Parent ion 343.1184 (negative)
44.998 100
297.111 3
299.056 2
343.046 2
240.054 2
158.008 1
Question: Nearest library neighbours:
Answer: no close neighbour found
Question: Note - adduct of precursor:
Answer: [M+HCOO]-
Question: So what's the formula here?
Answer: C13H19ClN4O2
Question: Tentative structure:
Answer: O=C(NC1CC(Cn2cc(Cl)cn2)CC1O)N1CCC1
Question: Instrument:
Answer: Orbitrap ID-X
Question: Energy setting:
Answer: NCE 20%
